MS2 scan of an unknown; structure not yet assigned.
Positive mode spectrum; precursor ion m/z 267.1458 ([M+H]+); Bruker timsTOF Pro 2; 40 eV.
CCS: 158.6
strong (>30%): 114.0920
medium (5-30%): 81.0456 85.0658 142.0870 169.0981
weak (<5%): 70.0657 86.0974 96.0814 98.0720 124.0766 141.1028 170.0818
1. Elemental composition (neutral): C12H18N4O3
2. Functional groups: amide; lactam; alcohol; imidazole
3. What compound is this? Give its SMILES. O=C(CN1CCCCC(O)C1=O)NCc1ncc[nH]1
